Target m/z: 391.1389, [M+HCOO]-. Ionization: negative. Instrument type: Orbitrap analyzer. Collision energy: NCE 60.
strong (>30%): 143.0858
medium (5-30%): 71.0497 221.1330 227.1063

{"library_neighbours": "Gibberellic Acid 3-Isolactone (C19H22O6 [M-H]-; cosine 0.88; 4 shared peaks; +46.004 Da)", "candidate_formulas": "C11H26N2O8S (-0.8 ppm), C19H22O6 (-2.7 ppm), C12H27FN2O4S2 (+3.1 ppm), C11H24ClFN4O5 (-3.5 ppm), C15H19ClN8 (-4.1 ppm); 35 CHNOPSFCl formulas within 5 ppm", "formula": "C19H22O6", "class": "Prenol lipids / Diterpenoids", "np_class": "Terpenoids > Diterpenoids > Gibberellins", "smiles": "C=C1CC23CC1(O)CCC2C12C=CC(O)C(C)(C(=O)O1)C2C3C(=O)O", "name": "Gibberellins"}
